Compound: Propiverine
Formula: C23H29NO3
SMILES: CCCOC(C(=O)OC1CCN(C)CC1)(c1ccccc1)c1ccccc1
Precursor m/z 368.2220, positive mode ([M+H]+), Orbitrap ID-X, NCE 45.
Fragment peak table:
(44.049 0.34) [C2H6N+]
(55.054 0.04) [C4H7+]
(70.065 0.09) [C4H8N+]
(84.080 0.08) [C5H10N+]
(96.080 0.47) [C6H10N+]
(98.096 1.00) [C6H12N+]
(99.104 0.05) [C6H13N+]
(105.033 0.25)
(114.091 0.23) [C6H12NO+]
(116.107 0.51) [C6H14NO+]
(158.153 0.23)
(167.085 0.23) [C13H11+]
(174.127 0.02)
(183.080 0.33) [C13H11O+]
(309.172 0.04) [C20H23NO2+]
(368.221 0.03) [C23H30NO3+]
